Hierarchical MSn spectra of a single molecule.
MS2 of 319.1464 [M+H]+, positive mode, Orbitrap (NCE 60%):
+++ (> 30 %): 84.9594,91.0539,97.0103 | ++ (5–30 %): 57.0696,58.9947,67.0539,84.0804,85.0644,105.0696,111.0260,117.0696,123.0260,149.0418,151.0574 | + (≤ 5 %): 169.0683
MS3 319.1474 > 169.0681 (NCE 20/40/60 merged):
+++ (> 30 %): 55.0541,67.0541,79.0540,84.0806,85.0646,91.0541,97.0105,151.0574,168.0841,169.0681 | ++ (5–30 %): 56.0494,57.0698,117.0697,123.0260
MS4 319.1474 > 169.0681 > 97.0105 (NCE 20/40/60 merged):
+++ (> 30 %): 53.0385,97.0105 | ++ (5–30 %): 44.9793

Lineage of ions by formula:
C17H23N2O2S+ -(C8H10N2O)-> C9H13OS+ -(C4H8O)-> C5H5S+
1. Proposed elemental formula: C17H22N2O2S
2. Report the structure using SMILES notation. O=C(NCCC(CCO)c1cccs1)NCc1ccccc1
3. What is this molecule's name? 1-benzyl-3-(5-hydroxy-3-(thiophen-2-yl)pentyl)urea
